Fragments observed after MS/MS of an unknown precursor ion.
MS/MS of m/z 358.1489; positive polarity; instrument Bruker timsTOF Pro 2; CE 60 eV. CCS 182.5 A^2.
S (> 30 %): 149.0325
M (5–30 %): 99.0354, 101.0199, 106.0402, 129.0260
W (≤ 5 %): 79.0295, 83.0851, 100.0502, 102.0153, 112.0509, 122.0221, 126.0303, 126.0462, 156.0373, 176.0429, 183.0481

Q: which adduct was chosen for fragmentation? [M+H]+. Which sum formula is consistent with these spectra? C15H18F3N5O2. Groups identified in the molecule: amide, pyrazole, trifluoromethyl. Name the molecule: N-cyclohexyl-2-(5-{[3-(trifluoromethyl)-1H-pyrazol-1-yl]methyl}-1,2,4-oxadiazol-3-yl)acetamide. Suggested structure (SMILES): O=C(Cc1noc(Cn2ccc(C(F)(F)F)n2)n1)NC1CCCCC1.
